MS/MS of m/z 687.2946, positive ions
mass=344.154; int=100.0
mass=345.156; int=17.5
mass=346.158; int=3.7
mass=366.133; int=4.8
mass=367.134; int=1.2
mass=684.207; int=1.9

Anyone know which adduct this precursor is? [2M+H]+. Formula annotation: C17H18FN5O2. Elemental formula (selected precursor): C34H37F2N10O4+. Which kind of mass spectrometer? Bruker timsTOF Pro 2. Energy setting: 20 eV. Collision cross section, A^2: 241.0.
